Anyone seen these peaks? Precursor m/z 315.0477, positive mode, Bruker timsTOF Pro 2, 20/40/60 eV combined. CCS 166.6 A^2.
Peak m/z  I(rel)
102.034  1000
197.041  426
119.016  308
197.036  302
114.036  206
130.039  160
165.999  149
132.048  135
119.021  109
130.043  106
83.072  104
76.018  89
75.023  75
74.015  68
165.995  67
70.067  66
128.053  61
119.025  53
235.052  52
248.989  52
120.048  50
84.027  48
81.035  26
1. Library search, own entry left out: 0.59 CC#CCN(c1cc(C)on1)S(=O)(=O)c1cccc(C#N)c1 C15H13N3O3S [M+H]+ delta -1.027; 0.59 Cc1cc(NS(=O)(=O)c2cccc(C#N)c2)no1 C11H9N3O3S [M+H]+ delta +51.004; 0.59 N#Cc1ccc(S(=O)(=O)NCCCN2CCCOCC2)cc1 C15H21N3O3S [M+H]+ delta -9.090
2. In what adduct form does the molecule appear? [M+H]+
3. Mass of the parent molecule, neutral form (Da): 314.0395
4. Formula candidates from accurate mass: C12H14N2O4S2 (+2.9 ppm), C11H9F2N4O3P (+7.6 ppm), C8H12ClFN4O6 (-8.0 ppm); 87 CHNOPSFCl formulas within 10 ppm
5. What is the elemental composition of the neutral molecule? C12H14N2O4S2
6. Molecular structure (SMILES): CN(C1CCS(=O)(=O)C1)S(=O)(=O)c1cccc(C#N)c1
